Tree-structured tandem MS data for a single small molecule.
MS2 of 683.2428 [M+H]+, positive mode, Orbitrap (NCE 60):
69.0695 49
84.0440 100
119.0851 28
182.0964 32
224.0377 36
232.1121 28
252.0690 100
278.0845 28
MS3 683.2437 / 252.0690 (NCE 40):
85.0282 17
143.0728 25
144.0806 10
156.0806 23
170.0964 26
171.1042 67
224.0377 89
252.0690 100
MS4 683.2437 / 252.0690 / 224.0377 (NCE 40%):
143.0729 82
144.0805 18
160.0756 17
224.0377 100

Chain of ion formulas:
C35H43N2O8S2+, minus C23H29NO5S gives C12H14NO3S+, minus C2H4 gives C10H10NO3S+
Q: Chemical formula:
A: C35H42N2O8S2
Q: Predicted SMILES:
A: CCN1C(=CC=CC=CC=CC2=[N+](CCCCCC(=O)O)c3ccc(S(=O)(=O)O)cc3C2(C)C)C(C)(C)c2cc(S(=O)(=O)[O-])ccc21
